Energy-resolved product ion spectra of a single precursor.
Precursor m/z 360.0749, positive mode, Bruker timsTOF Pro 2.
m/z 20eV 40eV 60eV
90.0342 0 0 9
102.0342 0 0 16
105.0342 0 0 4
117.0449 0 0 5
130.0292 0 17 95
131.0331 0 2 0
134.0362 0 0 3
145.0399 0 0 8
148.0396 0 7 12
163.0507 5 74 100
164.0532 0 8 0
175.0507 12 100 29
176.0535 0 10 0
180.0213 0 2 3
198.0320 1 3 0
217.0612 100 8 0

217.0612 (C11H9N2O3+) dominates at low energy and 163.0507 (C8H7N2O2+) at high energy.
Ionized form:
[M+H]+
Which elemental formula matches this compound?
C17H14ClN3O4
Report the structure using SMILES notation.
O=C(CCn1[nH]c(=O)c2ccccc2c1=O)Nc1cccc(Cl)c1O
